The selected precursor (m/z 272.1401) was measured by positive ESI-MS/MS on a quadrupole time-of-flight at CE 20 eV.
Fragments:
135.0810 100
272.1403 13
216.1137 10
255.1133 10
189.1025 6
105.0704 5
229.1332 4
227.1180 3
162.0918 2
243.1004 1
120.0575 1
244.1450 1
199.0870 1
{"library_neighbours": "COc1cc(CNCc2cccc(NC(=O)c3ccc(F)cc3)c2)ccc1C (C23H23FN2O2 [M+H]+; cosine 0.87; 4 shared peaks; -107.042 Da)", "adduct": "[M+H]+", "neutral_mass": "271.1321", "candidate_formulas": "C15H17N3O2 (+2.8 ppm), C10H23FNO4P (-7.6 ppm), C12H21N3O2S (-9.7 ppm); 18 CHNOPSFCl formulas within 10 ppm", "formula": "C15H17N3O2", "fragments": "255.1133 C15H15N2O2+, 216.1137 C12H14N3O+, 135.0810 C9H11O+", "smiles": "CCc1nc(C#N)c(NCCc2ccc(OC)cc2)o1"}
